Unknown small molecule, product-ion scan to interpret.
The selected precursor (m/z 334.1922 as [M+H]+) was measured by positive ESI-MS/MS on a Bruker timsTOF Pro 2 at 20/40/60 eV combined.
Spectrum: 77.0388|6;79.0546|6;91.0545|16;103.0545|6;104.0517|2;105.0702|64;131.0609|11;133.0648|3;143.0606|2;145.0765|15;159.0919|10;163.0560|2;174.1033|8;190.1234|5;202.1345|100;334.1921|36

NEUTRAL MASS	333.1841
PRECURSOR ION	C21H24N3O+
FRAGMENTS	202.1345 C12H16N3+, 145.0765 C9H9N2+, 131.0609 C8H7N2+, 105.0702 C8H9+, 91.0545 C7H7+
DIAGNOSTIC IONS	91.0545 = benzyl/tropylium, 77.0388 = phenyl
FORMULA	C21H23N3O
RDBE	12
GROUPS	amide; aniline nitrogen; nitrile; benzene ring
SMILES	C1CN(C(=O)CCc2ccccc2)CCCN1c1ccc(C#N)cc1
NAME	4-[4-(3-phenylpropanoyl)-1,4-diazepan-1-yl]benzonitrile
